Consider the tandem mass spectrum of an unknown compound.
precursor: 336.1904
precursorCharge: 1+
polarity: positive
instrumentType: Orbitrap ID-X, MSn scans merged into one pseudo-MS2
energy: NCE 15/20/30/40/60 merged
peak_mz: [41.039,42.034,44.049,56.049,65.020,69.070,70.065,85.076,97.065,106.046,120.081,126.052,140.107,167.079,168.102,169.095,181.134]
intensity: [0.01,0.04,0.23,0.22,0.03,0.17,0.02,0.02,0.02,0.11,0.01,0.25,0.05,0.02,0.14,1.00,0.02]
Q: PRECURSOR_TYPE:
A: [M+H]+
Q: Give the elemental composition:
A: C15H24F3N3O2
Q: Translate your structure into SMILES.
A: CC(NC(=O)C1CCCC1)C(=O)N1CCN(CC(F)(F)F)CC1
